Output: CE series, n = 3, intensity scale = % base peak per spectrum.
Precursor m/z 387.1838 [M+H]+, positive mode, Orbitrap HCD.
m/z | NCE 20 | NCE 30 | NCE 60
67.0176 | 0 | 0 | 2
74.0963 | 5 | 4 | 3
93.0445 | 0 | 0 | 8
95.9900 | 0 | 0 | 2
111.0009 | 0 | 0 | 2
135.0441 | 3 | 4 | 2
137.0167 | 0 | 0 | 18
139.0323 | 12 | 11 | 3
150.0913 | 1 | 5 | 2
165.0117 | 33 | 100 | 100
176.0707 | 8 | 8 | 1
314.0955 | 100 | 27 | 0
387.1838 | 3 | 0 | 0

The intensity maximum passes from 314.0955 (C16H16N3O2S+) at low energy to 165.0117 (C7H5N2OS+) at high energy.
{"formula": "C20H26N4O2S", "smiles": "CCN(CC)C(CNC(=O)c1sc2nccn2c1C)c1cccc(OC)c1"}
